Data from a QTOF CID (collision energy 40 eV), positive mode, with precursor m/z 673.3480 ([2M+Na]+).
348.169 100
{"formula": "C19H23N3O2", "fragments": "348.169 C19H23N3NaO2+"}
